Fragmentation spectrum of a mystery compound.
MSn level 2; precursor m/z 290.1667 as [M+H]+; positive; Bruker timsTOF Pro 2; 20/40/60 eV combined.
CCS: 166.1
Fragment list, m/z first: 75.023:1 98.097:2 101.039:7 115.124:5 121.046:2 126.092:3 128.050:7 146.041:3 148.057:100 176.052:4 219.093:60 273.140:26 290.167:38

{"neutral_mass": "289.1590", "precursor_ion": "C16H21FN3O+", "neutral_losses": "H3N (ammonia) to 273.140", "formula": "C16H20FN3O", "rdbe": "8", "groups": "amide, secondary amine, benzene ring, indole, piperazine, aryl fluoride", "smiles": "C(=O)(Cc1c[nH]c2cc(F)ccc12)N1CCNCC1(C)C"}
